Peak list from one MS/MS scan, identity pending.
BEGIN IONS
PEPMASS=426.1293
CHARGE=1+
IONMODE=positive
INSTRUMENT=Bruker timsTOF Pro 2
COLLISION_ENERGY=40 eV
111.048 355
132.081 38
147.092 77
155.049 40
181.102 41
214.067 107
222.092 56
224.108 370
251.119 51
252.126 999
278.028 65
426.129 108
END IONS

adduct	[M+H]+
formula	C22H20FN3O3S
smiles	O=C(c1cccc(S(=O)(=O)Nc2ccccc2F)c1)N1CCCC1c1cccnc1
